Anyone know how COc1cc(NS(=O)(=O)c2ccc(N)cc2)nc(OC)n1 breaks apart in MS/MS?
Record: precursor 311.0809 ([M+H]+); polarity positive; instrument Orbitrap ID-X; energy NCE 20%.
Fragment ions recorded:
311.0806 100 C12H15N4O4S+
245.1031 16
218.0229 11 C6H8N3O4S+
156.0766 49 C6H10N3O2+
156.0112 60 C6H6NO2S+
155.0689 3 C6H9N3O2+
108.0443 7
92.0494 5 C6H6N+
79.0211 3
